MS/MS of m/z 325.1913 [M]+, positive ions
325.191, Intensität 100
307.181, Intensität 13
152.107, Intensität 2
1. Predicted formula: C20H25N2O2+
2. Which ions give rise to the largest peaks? 307.181 C20H23N2O+
3. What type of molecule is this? Macroline alkaloids
4. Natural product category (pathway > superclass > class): Alkaloids > Tryptophan alkaloids
5. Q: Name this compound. Spegatrine
6. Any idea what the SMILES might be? CC=C1C[N+]2(C)C3CC1C(CO)C2Cc1c3[nH]c2ccc(O)cc12
7. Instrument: Orbitrap ID-X
8. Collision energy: NCE 20%
